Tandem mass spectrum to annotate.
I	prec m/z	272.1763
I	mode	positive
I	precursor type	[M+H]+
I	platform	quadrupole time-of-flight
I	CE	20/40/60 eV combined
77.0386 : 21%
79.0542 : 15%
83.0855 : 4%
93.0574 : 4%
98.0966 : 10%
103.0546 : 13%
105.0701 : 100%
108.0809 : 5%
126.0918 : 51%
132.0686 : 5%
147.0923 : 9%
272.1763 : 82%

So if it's [M+H]+, the molecule itself is 272.1763 - 1.0073 = 271.1690 Da.
Within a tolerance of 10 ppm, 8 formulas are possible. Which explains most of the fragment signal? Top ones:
C16H21N3O +2.1 ppm, 100%
C13H22FN3O2 -2.1 ppm, 89%
C14H26NO2P -4.0 ppm, 89%
On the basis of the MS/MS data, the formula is C16H21N3O (+2.1 ppm; 8 rings and double bonds).
Explained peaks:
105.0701 C8H9+, loss of C8H13N3O
103.0546 C8H7+, loss of C8H15N3O
98.0966 C6H12N+, loss of C10H10N2O
79.0542 C6H7+, loss of C10H15N3O
77.0386 C6H5+, loss of C10H17N3O; phenyl
Identified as (2S,4S)-2-methyl-4-{3-[(2-methylphenyl)methyl]-1,2,4-oxadiazol-5-yl}piperidine (C16H21N3O); SMILES: Cc1ccccc1Cc1noc(C2CCNC(C)C2)n1
